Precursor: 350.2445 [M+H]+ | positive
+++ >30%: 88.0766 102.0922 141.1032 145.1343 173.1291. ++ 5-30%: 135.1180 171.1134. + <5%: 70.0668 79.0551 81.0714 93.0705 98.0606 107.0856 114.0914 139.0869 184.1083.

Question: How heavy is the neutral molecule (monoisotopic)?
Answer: 349.2365
Question: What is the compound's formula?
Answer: C19H31N3O3
Question: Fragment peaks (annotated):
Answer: 173.1291 C8H17N2O2+; 171.1134 C8H15N2O2+; 145.1343 C7H17N2O+; 141.1032 C7H13N2O+; 135.1180 C10H15+; 102.0922 C5H12NO+; 93.0705 C7H9+; 88.0766 C4H10NO+
Question: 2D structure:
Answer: COCCN1CCCN(C(=O)NC2CC3CC2C2CCCC32)CC1=O
Question: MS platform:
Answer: Bruker timsTOF Pro 2
Question: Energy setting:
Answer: 40 eV
Question: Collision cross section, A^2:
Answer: 183.4
